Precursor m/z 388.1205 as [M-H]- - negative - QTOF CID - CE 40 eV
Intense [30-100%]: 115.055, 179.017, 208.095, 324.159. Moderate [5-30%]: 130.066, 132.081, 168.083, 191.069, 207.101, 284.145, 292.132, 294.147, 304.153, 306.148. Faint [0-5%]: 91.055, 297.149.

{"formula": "C18H22F3NO3S", "smiles": "O=C(CC1CCC(C(F)(F)F)CC1)NC1CS(=O)(=O)Cc2ccccc21"}
